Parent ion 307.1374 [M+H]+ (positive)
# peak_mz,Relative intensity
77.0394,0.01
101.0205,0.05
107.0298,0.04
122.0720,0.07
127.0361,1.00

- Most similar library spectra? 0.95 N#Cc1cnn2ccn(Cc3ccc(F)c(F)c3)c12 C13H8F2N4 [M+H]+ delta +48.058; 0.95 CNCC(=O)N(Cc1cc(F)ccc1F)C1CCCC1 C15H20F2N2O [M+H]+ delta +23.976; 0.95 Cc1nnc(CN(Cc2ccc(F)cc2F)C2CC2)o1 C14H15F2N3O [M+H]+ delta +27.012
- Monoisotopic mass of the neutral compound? 306.1292
- Best-fit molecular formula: C15H16F2N4O
- Formula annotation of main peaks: 127.0361 C7H5F2+
- Compound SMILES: CN(Cc1c(F)cccc1F)C(=O)C1CCc2nncn2C1
- MS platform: Bruker timsTOF Pro 2
- Which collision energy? 60 eV
- CCS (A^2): 167.1
